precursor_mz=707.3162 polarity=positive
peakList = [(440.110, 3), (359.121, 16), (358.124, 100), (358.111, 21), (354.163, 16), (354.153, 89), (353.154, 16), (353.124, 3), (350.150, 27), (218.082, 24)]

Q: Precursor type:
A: [2M+H]+
Q: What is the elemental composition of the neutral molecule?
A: C20H20FN3O2
Q: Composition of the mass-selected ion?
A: C40H41F2N6O4+
Q: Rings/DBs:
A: 12
Q: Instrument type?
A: Bruker timsTOF Pro 2
Q: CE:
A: 20 eV
Q: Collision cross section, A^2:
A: 245.5
